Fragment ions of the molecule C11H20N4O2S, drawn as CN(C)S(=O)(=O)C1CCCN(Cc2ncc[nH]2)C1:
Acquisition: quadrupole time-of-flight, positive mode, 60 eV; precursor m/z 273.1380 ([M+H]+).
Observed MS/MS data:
68.051: 5
69.058: 3
70.066: 3
77.040: 2
80.050: 9
81.046: 45
81.058: 9
82.067: 14
84.082: 63
92.019: 5
94.066: 8
96.082: 100
98.097: 17
